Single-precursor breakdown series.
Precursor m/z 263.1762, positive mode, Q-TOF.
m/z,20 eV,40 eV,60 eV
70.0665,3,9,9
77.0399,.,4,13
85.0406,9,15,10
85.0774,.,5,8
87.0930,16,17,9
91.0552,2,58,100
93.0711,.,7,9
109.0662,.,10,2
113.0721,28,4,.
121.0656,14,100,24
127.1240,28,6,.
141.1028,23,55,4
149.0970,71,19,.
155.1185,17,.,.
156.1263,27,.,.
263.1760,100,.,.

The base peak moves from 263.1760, C15H23N2O2+, at the lowest energy to 91.0552, C7H7+, at the highest.
Q: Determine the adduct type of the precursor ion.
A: [M+H]+
Q: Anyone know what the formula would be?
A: C15H22N2O2
Q: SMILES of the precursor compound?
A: CCC(Oc1cccc(C)c1)C(=O)N1CCC(N)C1
